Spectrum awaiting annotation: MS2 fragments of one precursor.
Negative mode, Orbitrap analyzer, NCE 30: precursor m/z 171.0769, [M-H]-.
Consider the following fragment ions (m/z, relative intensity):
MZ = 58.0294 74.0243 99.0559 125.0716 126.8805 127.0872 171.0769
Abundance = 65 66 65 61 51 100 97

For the [M-H]- case the neutral comes to 171.0769 + 1.0073 = 172.0842 Da.
At 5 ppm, C7H12N2O3 stands as the lone formula (error -3.6 ppm, RDBE 3).
What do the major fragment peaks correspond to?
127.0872 C6H11N2O-, loss of carbon dioxide (CO2)
125.0716 C6H9N2O-, loss of formic acid (or H2O + CO) (CH2O2)
99.0559 C4H7N2O-, loss of C3H4O2
74.0243 C2H4NO2-, loss of C5H7NO; glycinate
58.0294 C2H4NO-, loss of C5H7NO2
Suggested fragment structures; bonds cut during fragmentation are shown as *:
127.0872 *CNC(=O)C1CCCN1
125.0716 *CNC(=O)C1CCCN1
74.0243 *NCC(=O)O
How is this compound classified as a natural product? Amino acids and Peptides > Small peptides > Dipeptides
Compound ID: H-pro-gly-oh; molecular formula C7H12N2O3; SMILES O=C(O)CNC(=O)C1CCCN1
